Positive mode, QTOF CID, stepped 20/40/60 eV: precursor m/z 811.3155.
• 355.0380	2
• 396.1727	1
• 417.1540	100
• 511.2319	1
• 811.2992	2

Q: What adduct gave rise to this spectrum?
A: [2M+Na]+
Q: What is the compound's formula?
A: C21H22N4O4
